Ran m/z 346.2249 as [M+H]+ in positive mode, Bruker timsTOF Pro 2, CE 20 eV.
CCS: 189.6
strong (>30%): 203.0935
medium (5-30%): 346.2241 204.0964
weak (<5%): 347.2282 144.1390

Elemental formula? C18H27N5O2. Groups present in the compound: urea, pyridine, morpholine. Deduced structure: CC1(C)CN(C(=O)NCCCc2nnc3ccccn23)CC(C)(C)O1.
